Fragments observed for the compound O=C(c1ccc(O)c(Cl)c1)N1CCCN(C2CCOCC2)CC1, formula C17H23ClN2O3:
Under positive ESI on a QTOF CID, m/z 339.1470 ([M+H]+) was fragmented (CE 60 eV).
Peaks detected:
- major: 154.9900	99.0001	126.9948
- moderate: 72.9843
- minor: 91.0189
Collision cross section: 180.2
